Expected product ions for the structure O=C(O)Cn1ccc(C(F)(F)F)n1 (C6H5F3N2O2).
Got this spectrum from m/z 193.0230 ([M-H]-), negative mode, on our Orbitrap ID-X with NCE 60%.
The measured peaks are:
- +++ (above 30% of base peak): 68.9952 82.0093
- ++ (5-30%): 62.0031 79.0296 89.0140 109.0202 129.0264
- + (below 5%): 65.0140 88.0061
